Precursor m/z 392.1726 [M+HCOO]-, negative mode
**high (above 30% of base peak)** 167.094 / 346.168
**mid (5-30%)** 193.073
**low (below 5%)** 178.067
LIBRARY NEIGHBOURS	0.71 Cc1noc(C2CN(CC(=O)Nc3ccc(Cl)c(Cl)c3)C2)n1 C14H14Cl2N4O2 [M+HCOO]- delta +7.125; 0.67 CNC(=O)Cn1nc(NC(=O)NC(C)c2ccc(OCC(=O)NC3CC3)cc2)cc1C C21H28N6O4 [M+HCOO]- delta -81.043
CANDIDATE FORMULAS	C11H27ClFN5O4 (+2.4 ppm), C17H22FN5O2 (-3.9 ppm), C12H22FN7O4 (+7.7 ppm); 36 CHNOPSFCl formulas within 10 ppm
FORMULA	C17H22FN5O2
GROUPS	amide, urea, benzene ring, pyrazole, aryl fluoride
SMILES	CNC(=O)Cn1nc(NC(=O)NC(C)c2ccc(C)c(F)c2)cc1C
NAME	2-[3-({[(1R)-1-(3-fluoro-4-methylphenyl)ethyl]carbamoyl}amino)-5-methyl-1H-pyrazol-1-yl]-N-methylacetamide
INSTRUMENT	Bruker timsTOF Pro 2
COLLISION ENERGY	20 eV
CCS	200.0
